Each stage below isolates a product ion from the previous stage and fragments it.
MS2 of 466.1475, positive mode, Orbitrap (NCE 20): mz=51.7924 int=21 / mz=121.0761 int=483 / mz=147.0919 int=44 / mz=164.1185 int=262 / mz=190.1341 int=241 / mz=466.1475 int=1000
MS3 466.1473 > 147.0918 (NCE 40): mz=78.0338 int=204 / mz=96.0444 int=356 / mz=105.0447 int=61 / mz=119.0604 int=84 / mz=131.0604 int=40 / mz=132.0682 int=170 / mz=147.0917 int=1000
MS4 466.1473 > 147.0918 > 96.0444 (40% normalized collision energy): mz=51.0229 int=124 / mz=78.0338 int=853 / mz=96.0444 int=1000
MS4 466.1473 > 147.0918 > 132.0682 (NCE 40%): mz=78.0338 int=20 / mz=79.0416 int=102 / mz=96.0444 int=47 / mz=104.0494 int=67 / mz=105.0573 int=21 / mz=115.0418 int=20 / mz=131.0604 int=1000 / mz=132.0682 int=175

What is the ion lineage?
C21H28N3O5S2+ -(C12H17NO5S2)-> C9H11N2+ -(CH3)-> C8H8N2+
Which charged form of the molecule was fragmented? [M+H]+
Give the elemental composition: C21H27N3O5S2
Resolved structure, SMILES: CCOc1ccc(S(=O)(=O)C2CS(=O)(=O)CC2N2CCN(c3ccccn3)CC2)cc1
